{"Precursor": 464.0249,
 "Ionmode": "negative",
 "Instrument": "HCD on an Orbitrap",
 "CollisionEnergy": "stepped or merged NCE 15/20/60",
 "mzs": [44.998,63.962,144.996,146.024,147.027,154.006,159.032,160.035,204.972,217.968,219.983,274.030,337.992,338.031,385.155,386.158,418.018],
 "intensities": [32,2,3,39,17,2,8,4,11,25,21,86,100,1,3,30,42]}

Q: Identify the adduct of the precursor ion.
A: [M+HCOO]-
Q: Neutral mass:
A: 419.0264
Q: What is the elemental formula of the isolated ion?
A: C17H19ClNO8S2-
Q: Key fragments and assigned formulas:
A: 418.018 C16H17ClNO6S2-, 337.992 C11H13ClNO5S2-, 274.030 C11H13ClNO3S-, 219.983 C7H7ClNO3S-, 217.968 C7H5ClNO3S-, 204.972 C7H6ClO3S-
Q: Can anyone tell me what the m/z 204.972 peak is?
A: C7H6ClO3S-
Q: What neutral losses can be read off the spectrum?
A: CH2O2 (formic acid from the adduct) to 418.018
Q: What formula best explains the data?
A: C16H18ClNO6S2
Q: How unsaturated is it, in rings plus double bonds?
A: 8
Q: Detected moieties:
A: sulfone; methoxy; sulfonamide; benzene ring; pyrrolidine; furan; aryl chloride
Q: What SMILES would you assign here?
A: c1(Cl)cc(S(=O)(=O)N2CCC(S(=O)(=O)Cc3ccco3)C2)ccc1OC
Q: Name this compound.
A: 1-((3-chloro-4-methoxyphenyl)sulfonyl)-3-((furan-2-ylmethyl)sulfonyl)pyrrolidine
